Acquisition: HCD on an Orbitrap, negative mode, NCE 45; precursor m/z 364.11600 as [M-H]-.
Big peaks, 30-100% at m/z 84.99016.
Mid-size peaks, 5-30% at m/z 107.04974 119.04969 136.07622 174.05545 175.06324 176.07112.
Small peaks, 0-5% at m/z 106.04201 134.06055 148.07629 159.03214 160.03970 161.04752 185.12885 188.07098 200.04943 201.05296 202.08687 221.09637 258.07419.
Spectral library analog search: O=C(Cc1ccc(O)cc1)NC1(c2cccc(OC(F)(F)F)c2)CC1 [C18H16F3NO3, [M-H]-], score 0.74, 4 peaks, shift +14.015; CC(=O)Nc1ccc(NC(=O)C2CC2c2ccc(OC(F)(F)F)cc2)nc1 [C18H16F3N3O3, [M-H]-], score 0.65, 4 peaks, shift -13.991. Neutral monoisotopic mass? 365.1239. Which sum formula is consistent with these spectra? C19H18F3NO3. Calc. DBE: 10. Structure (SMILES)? CN(Cc1cccc(O)c1)C(=O)C1CC1c1ccccc1OC(F)(F)F.
